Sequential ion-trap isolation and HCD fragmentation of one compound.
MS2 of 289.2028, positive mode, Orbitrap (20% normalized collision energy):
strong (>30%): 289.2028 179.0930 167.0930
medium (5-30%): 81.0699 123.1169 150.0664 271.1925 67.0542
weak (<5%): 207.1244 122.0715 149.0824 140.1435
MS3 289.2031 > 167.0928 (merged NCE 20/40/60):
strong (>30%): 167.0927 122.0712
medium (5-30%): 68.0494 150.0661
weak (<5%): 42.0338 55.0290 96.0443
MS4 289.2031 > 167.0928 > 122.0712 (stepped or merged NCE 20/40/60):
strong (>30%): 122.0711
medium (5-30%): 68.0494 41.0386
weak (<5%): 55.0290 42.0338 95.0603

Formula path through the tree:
C16H25N4O+ -(C9H14)-> C7H11N4O+ -(CH3NO)-> C6H8N3+
Ion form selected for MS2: [M+H]+
Which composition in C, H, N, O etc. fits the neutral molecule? C16H24N4O
Structural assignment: O=C(NC1CC1C1CCCCC1)C1CCCn2ncnc21
